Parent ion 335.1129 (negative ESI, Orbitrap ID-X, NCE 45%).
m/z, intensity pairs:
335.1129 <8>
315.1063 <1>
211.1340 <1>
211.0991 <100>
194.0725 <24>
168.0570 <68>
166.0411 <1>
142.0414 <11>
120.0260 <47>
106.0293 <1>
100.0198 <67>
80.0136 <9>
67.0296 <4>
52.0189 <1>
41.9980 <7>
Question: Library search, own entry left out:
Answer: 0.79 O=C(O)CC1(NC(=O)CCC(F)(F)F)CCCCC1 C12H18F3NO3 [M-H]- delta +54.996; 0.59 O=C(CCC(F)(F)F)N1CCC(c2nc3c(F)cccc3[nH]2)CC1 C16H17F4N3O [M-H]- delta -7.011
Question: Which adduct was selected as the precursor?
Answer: [M-H]-
Question: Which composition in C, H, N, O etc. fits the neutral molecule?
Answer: C13H16F4N4O2
Question: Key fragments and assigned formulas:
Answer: 41.9980 CNO-
Question: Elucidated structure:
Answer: c1(F)c(C)nc(N2CCN(C(=O)CCC(F)(F)F)CC2)[nH]c1=O
